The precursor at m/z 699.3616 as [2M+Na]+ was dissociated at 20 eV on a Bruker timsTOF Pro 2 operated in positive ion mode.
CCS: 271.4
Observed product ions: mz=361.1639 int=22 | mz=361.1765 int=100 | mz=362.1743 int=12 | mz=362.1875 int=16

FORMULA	C18H22N6O
